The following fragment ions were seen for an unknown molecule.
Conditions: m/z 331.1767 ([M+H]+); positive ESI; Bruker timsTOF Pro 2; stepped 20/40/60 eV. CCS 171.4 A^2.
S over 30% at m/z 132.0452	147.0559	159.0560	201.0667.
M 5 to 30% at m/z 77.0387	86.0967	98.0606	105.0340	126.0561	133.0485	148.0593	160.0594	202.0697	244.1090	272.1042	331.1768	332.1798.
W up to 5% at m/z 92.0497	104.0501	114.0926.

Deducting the [M+H]+ adduct from the precursor gives 331.1767 - 1.0073 = 330.1694 Da.
Got 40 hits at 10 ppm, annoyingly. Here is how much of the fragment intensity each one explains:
C17H22N4O3 +0.7 ppm, 96%
C10H22N10OS -1.4 ppm, 71%
C10H19FN10O2 +5.4 ppm, 78%
C13H18N10O +8.8 ppm, 84%
C17H22N4O3 explains m/z 272.1042 as C14H14N3O3+, a fragment for which C13H18N10O has no subformula.
Fragments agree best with C17H22N4O3, which has 9 rings plus double bonds and a +0.7 ppm error.
Interpretation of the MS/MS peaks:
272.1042 C14H14N3O3+, loss of C3H9N
244.1090 C13H14N3O2+, loss of C4H9NO
201.0667 C11H9N2O2+, loss of C6H14N2O
159.0560 C9H7N2O+, loss of C8H16N2O2
147.0559 C8H7N2O+, loss of C9H16N2O2
86.0967 C5H12N+, loss of C12H11N3O3
77.0387 C6H5+, loss of C11H18N4O3; phenyl
Explained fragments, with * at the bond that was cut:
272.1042 *C(=O)C(C)NC(=O)CCn1ncc(=O)c2ccccc21
244.1090 *C(C)NC(=O)CCn1ncc(=O)c2ccccc21
201.0667 *C(=O)CCn1ncc(=O)c2ccccc21
159.0560 *Cn1ncc(=O)c2ccccc21
Structure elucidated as CCCNC(=O)C(C)NC(=O)CCn1ncc(=O)c2ccccc21; its formula is C17H22N4O3.
